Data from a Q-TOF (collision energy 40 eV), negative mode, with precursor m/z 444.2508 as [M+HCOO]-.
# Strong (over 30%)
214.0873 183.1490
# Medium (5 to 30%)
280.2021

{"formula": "C23H33N3O3", "fragments": "280.2021 C15H26N3O2-, 214.0873 C13H12NO2-, 183.1490 C10H19N2O-", "smiles": "CCCC(=O)NCC1CCCN(C(=O)C2CCCN2C(=O)Cc2ccccc2)C1"}
